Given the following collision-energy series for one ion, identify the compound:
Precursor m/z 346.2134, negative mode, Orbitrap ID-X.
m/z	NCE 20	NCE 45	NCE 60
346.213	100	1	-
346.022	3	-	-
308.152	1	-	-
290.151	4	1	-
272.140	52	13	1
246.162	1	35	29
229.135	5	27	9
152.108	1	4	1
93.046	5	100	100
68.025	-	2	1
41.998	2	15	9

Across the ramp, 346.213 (C19H28N3O3-) is the base peak at the low end and 93.046 (C5H5N2-) at the high end.
- Which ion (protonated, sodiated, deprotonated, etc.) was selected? [M-H]-
- Which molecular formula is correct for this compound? C19H29N3O3
- Any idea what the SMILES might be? CC(NC(=O)OC(C)(C)C)C1CCC(C(=O)Nc2ccncc2)CC1
